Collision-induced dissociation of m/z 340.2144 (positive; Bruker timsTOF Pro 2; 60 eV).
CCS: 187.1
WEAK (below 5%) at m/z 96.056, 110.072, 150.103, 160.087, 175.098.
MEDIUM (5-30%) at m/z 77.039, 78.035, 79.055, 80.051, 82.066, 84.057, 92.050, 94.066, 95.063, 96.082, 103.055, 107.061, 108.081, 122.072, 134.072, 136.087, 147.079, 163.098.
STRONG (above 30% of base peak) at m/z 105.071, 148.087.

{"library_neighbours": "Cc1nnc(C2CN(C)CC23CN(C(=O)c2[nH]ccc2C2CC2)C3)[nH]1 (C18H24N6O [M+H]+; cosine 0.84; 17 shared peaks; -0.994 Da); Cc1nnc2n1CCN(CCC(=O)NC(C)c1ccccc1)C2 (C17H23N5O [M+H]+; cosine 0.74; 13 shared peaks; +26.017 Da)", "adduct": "[M+H]+", "formula": "C19H25N5O", "fragments": "148.087 C8H10N3+, 136.087 C7H10N3+, 134.072 C7H8N3+, 105.071 C8H9+, 77.039 C6H5+", "diagnostic_ions": "77.039 = phenyl", "rdbe": "10", "smiles": "N1(C(=O)Cc2ccccc2C)CC2(CN(C)CC2c2nnc(C)[nH]2)C1"}
